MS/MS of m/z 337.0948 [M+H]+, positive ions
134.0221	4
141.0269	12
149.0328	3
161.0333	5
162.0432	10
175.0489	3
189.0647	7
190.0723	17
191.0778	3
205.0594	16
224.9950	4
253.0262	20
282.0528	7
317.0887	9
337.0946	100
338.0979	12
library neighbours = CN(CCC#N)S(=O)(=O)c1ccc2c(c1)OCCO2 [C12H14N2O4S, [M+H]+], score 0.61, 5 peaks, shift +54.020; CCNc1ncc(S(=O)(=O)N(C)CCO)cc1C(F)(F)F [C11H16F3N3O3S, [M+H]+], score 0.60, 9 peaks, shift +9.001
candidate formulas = C12H15F3N4O2S (+2.2 ppm), C12H18F2N4OS2 (-4.4 ppm), C12H10F2N8O2 (-5.8 ppm), C14H13F5N2O2 (-6.5 ppm); 99 CHNOPSFCl formulas within 10 ppm
formula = C12H15F3N4O2S
fragments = 317.0887 C12H15F2N4O2S+, 282.0528 C9H11F3N3O2S+, 253.0262 C8H8F3N2O2S+, 224.9950 C6H4F3N2O2S+
smiles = CCNc1ncc(S(=O)(=O)NCC(C)C#N)cc1C(F)(F)F
name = N-(2-cyano-2-methylethyl)-6-(ethylamino)-5-(trifluoromethyl)pyridine-3-sulfonamide
instrument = Bruker timsTOF Pro 2
collision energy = 20/40/60 eV combined
ccs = 168.9
